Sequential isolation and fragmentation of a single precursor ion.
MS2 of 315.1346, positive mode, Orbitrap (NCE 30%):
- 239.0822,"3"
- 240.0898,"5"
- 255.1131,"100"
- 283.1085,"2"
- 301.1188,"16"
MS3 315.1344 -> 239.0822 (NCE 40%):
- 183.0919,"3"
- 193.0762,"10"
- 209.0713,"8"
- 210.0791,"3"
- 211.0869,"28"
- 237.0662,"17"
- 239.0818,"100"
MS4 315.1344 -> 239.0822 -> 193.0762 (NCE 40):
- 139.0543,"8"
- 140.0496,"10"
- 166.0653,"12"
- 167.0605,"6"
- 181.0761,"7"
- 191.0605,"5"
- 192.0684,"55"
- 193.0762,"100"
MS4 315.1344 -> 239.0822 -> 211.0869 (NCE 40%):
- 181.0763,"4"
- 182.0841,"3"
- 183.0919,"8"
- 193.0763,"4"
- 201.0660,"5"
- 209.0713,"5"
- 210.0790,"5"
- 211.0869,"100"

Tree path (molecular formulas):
C17H19N2O4+ -(C3H8O2)-> C14H11N2O2+ -(CH2O2)-> C13H9N2+
C17H19N2O4+ -(C3H8O2)-> C14H11N2O2+ -(CO)-> C13H11N2O+
Question: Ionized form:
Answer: [M+H]+
Question: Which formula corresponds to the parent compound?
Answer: C17H18N2O4
Question: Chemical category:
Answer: Pyridoindoles
Question: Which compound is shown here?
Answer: DMCM
Question: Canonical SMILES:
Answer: c1nc(C(=O)OC)c(CC)c2c1[nH]c1cc(OC)c(OC)cc12
